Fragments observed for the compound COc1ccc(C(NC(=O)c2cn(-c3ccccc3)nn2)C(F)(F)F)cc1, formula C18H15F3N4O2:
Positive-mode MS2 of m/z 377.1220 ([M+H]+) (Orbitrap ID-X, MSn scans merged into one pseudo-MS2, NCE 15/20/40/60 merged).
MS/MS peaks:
65.0386;3
83.0292;2
91.0542;11
96.0370;29
109.0448;11
124.0319;3
139.0553;83
189.0523;100
